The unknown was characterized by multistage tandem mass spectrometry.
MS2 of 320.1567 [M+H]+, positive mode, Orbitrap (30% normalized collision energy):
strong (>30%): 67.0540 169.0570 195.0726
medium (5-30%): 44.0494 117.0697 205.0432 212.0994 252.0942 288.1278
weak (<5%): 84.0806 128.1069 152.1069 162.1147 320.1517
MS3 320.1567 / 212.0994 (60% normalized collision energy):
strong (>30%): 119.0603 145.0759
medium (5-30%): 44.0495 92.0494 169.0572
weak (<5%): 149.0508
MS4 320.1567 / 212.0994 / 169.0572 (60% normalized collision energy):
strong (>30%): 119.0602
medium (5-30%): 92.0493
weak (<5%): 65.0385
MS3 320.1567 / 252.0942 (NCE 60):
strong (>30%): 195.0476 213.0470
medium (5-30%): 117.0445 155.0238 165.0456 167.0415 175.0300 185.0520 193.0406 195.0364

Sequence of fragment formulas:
C17H20F2N3O+, minus C7H8O gives C10H12F2N3+, minus C2H5N gives C8H7F2N2+
C17H20F2N3O+, minus C5H8 gives C12H12F2N3O+
Question: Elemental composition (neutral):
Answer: C17H19F2N3O
Question: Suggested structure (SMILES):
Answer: CC(NC(=O)CC1C=CCC1)c1nc2ccccc2n1C(F)F
